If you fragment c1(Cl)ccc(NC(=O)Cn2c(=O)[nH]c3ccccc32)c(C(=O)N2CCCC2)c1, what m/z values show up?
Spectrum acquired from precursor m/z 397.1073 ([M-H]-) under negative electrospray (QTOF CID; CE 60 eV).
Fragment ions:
mz: 117.0458 ab: 73 assignment: C7H5N2-
mz: 126.0119 ab: 7 assignment: C6H5ClN-
mz: 132.0332 ab: 16
mz: 133.0408 ab: 27 assignment: C7H5N2O-
mz: 145.0411 ab: 100 assignment: C8H5N2O-
mz: 147.0564 ab: 9 assignment: C8H7N2O-
mz: 151.9915 ab: 2 assignment: C7H3ClNO-
mz: 154.0063 ab: 3 assignment: C7H5ClNO-
Collision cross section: 189.1
